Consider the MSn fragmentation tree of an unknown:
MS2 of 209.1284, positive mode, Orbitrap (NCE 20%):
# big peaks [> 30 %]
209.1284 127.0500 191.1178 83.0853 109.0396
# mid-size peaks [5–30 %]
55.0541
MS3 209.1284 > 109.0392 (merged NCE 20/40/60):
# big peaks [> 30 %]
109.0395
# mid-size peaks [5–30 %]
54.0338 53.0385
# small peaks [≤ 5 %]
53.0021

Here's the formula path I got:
C11H17N2O2+ -(C6H12O)-> C5H5N2O+
- Identify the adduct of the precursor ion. [M+H]+
- From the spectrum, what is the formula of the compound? C11H16N2O2
- Substance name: 1-cyclohexyl-5-methyl-1H-pyrazole-3-carboxylic acid
- Best-matching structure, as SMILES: Cc1cc(C(=O)O)nn1C1CCCCC1
